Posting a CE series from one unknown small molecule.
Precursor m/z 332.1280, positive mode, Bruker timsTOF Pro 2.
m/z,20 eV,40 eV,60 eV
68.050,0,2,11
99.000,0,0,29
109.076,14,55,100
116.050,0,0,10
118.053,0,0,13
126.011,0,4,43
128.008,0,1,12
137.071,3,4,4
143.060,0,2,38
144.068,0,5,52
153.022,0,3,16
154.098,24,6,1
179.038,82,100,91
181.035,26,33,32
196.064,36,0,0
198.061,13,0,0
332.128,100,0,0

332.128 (C16H19ClN5O+) dominates at low energy and 109.076 (C6H9N2+) at high energy.
How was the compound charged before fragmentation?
[M+H]+
Fragmentation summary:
196.064 C9H11ClN3+; 179.038 C9H8ClN2+; 154.098 C7H12N3O+; 153.022 C7H6ClN2+; 144.068 C9H8N2+; 143.060 C9H7N2+; 118.053 C7H6N2+; 109.076 C6H9N2+
Best-fit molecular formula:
C16H18ClN5O
Q: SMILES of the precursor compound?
Cc1n[nH]c(C)c1CC(=O)NC(C)c1nc2cc(Cl)ccc2[nH]1
What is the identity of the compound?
N-[1-(5-chloro-1H-1,3-benzodiazol-2-yl)ethyl]-2-(3,5-dimethyl-1H-pyrazol-4-yl)acetamide
